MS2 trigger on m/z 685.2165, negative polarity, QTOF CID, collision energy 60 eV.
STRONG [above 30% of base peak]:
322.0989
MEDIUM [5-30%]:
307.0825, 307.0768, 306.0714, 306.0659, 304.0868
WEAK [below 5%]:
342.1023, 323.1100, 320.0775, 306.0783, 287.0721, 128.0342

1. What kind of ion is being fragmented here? [2M-H]-
2. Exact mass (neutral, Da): 343.1132
3. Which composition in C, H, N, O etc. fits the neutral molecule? C18H15F2N3O2
4. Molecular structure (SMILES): COc1cccc(-c2nc(C(=O)Nc3ccc(F)cc3F)c(C)[nH]2)c1
5. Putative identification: N-(2,4-difluorophenyl)-2-(3-methoxyphenyl)-5-methyl-1H-imidazole-4-carboxamide
